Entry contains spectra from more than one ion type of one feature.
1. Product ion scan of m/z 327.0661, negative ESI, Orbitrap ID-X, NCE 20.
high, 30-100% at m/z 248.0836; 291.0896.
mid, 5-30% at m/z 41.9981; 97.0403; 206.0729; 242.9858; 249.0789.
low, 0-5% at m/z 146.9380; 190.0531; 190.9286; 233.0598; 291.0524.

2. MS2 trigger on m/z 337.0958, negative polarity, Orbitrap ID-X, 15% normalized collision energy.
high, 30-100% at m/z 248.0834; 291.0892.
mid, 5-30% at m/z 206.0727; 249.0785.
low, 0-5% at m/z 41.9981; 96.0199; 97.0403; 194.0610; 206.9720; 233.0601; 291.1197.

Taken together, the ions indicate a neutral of 292.0967 from 327.0661 as [M+Cl]-, 292.0976 from 337.0958 as [M+HCOO]-.
Molecular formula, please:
C13H13FN4O3
What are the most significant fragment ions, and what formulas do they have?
from the [M+HCOO]- precursor, 291.0892 C13H12FN4O3-, 248.0834 C12H11FN3O2-
Elucidated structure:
C(=O)(CNc1ccc(F)c(C(N)=O)c1)Nc1cc(C)on1
